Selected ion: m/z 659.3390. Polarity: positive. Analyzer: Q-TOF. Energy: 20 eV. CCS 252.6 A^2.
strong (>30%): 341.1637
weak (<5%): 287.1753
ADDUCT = [2M+Na]+
FORMULA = C18H23FN2O2
FRAGMENTS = 341.1637 C18H23FN2NaO2+
SMILES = CCC1CN(C(C)=O)CCC1NCc1cc2cc(F)ccc2o1
